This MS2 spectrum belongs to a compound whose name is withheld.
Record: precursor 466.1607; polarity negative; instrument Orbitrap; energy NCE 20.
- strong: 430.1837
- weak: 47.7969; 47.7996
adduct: [M+Cl]-
formula: C24H27F2NO4
smiles: CC1=C(C(=O)OCC2CCCO2)C(c2ccc(F)c(F)c2)C2=C(CC(C)(C)CC2=O)N1
